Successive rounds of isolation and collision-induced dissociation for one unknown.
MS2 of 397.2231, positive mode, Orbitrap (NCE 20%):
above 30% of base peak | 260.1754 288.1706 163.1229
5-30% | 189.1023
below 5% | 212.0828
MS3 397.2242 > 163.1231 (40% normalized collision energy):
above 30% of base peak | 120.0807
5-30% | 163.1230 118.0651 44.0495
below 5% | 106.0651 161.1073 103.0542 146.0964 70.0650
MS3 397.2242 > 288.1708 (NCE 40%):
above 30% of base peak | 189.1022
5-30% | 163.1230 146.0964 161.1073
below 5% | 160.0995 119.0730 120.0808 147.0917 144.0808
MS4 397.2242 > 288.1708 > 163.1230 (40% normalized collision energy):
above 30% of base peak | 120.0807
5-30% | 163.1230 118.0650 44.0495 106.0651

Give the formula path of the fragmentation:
C22H29N4O3+ -(C12H14N2O3)-> C10H15N2+
C22H29N4O3+ -(C6H7NO)-> C16H22N3O2+ -(C6H7NO2)-> C10H15N2+
{"adduct": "[M+H]+", "formula": "C22H28N4O3", "smiles": "CC(C)C(NC(=O)N1CCN(c2ccccc2)CC1)C(=O)Nc1ccc(O)cc1"}
